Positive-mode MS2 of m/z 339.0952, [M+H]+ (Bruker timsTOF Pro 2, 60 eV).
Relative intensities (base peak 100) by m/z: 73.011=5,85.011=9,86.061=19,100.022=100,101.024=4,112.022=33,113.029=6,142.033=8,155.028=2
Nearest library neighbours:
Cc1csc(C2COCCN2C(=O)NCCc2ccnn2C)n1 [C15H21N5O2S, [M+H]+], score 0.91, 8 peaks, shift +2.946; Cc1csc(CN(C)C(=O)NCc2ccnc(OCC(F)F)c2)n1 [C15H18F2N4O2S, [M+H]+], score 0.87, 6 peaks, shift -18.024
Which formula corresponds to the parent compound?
C14H18N4O2S2
Determine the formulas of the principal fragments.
142.033 C6H8NOS+; 112.022 C5H6NS+; 100.022 C4H6NS+; 86.061 C4H8NO+
Rings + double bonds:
8
Annotated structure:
Cc1csc(C2COCCN2C(=O)NCCc2cscn2)n1
